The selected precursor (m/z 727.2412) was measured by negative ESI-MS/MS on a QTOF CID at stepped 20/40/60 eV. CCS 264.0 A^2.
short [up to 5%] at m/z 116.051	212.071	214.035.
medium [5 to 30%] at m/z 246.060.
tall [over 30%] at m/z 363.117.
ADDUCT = [2M-H]-
NEUTRAL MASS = 364.1245
FORMULA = C21H20N2O2S
SMILES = O=C(Cc1csc(Cc2ccccc2)n1)N1CCc2ccc(O)cc2C1
